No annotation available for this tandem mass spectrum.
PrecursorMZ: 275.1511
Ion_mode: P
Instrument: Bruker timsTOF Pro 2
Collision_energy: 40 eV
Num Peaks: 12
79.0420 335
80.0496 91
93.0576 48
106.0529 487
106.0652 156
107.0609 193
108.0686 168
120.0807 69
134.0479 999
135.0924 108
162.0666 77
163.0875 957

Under [M+H]+, neutral M equals 275.1511 - 1.0073 = 274.1438 Da.
13 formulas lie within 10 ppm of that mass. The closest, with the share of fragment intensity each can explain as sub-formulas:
C11H19FN4O3 -1.1 ppm, 45%
C6H20ClFN8O +2.0 ppm, 50%
C14H18N4O2 +3.1 ppm, 98%
C9H19ClN8 +6.2 ppm, 69%
C14H18N4O2 was retained as the molecular formula: +3.1 ppm, RDBE 8, best fragment agreement.
The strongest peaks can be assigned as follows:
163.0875 C9H11N2O+, loss of C5H8N2O
135.0924 C8H11N2+, loss of C6H8N2O2
134.0479 C7H6N2O+, loss of C7H13N2O
108.0686 C6H8N2+, loss of C8H11N2O2
107.0609 C6H7N2+, loss of C8H12N2O2
106.0652 C7H8N+, loss of C7H11N3O2
106.0529 C6H6N2+, loss of C8H13N2O2
80.0496 C5H6N+, loss of C9H13N3O2
79.0420 C5H5N+, loss of C9H14N3O2
Parts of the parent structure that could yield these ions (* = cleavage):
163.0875 *C(=O)NC(CC)c1ccncc1
135.0924 *NC(CC)c1ccncc1
134.0479 *C(=O)NC(*)c1ccncc1
108.0686 *NC(*)c1ccncc1
Conclusion: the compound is CCC(NC(=O)Nc1c(C)noc1C)c1ccncc1, formula C14H18N4O2.
